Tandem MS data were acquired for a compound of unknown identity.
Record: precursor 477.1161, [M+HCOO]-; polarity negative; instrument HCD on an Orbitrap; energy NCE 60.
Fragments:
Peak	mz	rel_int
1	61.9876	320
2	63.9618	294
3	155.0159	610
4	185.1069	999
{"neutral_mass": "432.1177", "fragments": "63.9618 O2S-", "formula": "C21H24N2O4S2", "groups": "sulfone, secondary amine, benzene ring, indole", "smiles": "Cc1ccc(S(=O)(=O)C2CS(=O)(=O)CC2NCCc2c[nH]c3ccccc23)cc1"}
